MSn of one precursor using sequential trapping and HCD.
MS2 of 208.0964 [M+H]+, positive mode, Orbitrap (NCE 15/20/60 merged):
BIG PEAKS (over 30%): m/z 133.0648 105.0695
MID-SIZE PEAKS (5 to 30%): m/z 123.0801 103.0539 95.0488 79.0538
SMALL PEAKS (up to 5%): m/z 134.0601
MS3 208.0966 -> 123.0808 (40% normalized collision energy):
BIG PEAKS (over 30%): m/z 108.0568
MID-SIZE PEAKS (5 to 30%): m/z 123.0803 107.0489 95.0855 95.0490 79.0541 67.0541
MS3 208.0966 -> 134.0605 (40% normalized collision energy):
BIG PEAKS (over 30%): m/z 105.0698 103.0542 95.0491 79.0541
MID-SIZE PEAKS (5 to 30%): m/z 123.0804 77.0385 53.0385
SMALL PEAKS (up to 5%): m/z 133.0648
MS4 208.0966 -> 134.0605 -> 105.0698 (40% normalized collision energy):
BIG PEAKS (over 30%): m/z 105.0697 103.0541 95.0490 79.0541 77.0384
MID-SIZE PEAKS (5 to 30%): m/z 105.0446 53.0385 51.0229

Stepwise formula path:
C11H14NO3+ -(C3H6O2)-> C8H8NO+
formula: C11H13NO3
smiles: Cc1cc(C)cc(C(=O)NCC(=O)O)c1
name: 3,5-dimethylbenzoic acid glycine
